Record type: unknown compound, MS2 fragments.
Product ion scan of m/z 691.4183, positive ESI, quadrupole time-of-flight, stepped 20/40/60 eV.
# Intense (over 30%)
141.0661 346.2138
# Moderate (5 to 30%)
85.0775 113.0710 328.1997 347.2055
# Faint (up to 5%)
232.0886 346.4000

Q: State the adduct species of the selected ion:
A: [2M+H]+
Q: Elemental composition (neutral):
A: C19H27N3O3
Q: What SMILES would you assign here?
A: C1C(c2cc(C)ccc2C)OCC(C)N1C(=O)CN1CCNCC1=O
Q: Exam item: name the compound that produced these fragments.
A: 1-{2-[2-(2,5-dimethylphenyl)-5-methylmorpholin-4-yl]-2-oxoethyl}piperazin-2-one
